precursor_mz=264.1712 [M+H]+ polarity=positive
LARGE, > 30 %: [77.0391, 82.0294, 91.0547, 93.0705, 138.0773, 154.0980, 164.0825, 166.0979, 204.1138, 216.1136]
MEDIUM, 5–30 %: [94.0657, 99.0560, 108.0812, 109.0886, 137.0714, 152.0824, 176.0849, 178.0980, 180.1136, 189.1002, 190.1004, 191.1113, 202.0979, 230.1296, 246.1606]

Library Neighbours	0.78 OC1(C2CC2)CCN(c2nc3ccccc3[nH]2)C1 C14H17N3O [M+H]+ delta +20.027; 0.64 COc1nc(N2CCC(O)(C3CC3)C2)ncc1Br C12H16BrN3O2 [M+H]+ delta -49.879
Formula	C14H21N3O2
Precursor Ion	C14H22N3O2+
Groups	alcohol, methoxy, pyrrolidine, pyrimidine
Smiles	COc1nc(C)nc(N2CCC(O)(C3CC3)C2)c1C
Instrument	Bruker timsTOF Pro 2
Collision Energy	40 eV
Ccs	163.4
